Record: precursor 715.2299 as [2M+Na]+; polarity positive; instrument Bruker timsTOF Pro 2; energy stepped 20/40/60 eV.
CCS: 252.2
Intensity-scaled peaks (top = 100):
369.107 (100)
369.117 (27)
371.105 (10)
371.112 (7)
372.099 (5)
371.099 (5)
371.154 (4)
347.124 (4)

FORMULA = C17H19ClN4O2
PRECURSOR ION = C34H38Cl2N8NaO4+
RDBE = 10
